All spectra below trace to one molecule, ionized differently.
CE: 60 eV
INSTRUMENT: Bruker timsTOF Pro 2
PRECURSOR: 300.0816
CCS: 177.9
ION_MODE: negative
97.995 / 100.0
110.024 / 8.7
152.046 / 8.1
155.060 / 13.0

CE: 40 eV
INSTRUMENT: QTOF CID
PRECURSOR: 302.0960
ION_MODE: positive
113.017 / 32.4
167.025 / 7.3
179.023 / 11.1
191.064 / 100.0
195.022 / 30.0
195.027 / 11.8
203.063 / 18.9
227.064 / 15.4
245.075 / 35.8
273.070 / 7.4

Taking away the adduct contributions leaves 301.0889 from 300.0816 as [M-H]-; 301.0887 from 302.0960 as [M+H]+.
Based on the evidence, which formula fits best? C15H15N3O2S. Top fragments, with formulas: from the [M-H]- precursor, 110.024 C5H4NO2-; 97.995 C3H2N2S-. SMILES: O=C1CC(C(=O)Nc2nc(Cc3ccccc3)cs2)CN1.
